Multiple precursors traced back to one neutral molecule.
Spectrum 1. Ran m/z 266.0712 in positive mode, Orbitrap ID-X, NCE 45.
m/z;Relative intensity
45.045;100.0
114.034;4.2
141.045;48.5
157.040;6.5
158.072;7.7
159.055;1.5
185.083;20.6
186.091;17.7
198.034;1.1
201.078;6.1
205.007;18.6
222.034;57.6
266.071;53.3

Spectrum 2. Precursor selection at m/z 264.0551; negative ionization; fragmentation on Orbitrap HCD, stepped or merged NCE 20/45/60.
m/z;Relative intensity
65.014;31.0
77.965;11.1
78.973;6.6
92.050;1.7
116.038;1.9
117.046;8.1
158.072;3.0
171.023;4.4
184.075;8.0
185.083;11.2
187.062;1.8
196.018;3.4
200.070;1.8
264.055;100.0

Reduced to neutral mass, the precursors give 265.0639 from 266.0712 as [M+H]+, 265.0624 from 264.0551 as [M-H]-.
1. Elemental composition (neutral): C10H11N5O2S
2. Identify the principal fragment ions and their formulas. from the [M-H]- precursor, 185.083 C10H9N4-; 184.075 C10H8N4-; 171.023 C6H7N2O2S-; 78.973 HNO2S-; 77.965 NO2S-
3. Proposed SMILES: Nc1cc(Nc2ccc(S(N)(=O)=O)cc2)ncn1
4. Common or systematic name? 4-[(6-AMINO-4-PYRIMIDINYL)AMINO]BENZENESULFONAMIDE
